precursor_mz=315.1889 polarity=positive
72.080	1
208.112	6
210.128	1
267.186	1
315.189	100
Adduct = [M+H]+
Candidate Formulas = C19H26N2S (-0.1 ppm), C11H22N8O3 (+0.4 ppm), C15H29ClF2O2 (-2.5 ppm), C16H24F2N2O2 (+3.3 ppm), C21H27Cl (+4.8 ppm); 13 CHNOPSFCl formulas within 5 ppm
Formula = C19H26N2S
Smiles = CCCN1CC(CSC)CC2c3cccc4[nH]cc(c34)CC21
Name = pergolide
Instrument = Orbitrap ID-X
Collision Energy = 20% (normalized)
